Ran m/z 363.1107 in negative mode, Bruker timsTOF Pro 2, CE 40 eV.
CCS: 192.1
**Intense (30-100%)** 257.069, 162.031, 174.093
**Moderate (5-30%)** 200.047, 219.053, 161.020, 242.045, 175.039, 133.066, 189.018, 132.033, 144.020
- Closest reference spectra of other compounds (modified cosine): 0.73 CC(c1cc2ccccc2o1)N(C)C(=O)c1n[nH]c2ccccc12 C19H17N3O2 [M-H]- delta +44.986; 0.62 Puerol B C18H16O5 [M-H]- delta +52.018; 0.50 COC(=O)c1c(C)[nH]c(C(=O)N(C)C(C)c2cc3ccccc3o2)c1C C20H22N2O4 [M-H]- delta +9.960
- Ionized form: [M-H]-
- Which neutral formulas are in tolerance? C9H20ClF3N8S (+2.1 ppm), C19H16N4O4 (+2.3 ppm), C17H18F2N4OS (+2.9 ppm); 111 CHNOPSFCl formulas within 10 ppm
- Write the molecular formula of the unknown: C19H16N4O4
- Can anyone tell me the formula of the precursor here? C19H15N4O4-
- Assigned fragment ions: 219.053 C9H7N4O3-, 174.093 C11H12NO-, 162.031 C7H4N3O2-, 133.066 C9H9O-, 132.033 C7H4N2O-
- What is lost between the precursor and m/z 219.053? C10H8O
- Structure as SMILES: CC(c1cc2ccccc2o1)N(C)C(=O)c1n[nH]c2ccc([N+](=O)[O-])cc12
